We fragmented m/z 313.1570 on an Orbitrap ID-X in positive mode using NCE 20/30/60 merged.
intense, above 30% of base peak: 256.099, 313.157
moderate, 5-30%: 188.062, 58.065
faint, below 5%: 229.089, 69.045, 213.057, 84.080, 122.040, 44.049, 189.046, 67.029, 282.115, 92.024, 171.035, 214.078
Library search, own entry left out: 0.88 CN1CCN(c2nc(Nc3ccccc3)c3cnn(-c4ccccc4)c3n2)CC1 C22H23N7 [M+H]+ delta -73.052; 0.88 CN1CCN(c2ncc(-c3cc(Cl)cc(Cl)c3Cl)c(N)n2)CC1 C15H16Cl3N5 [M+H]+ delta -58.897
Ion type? [M+H]+
Formula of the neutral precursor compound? C16H17FN6
Exercise: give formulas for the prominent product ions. 256.099 C13H11FN5+; 229.089 C12H10FN4+; 213.057 C11H6FN4+; 188.062 C10H7FN3+; 84.080 C5H10N+; 69.045 C3H5N2+; 58.065 C3H8N+; 44.049 C2H6N+
Canonical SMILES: CN1CCN(c2nc(N)c(C#N)c(-c3ccc(F)cc3)n2)CC1
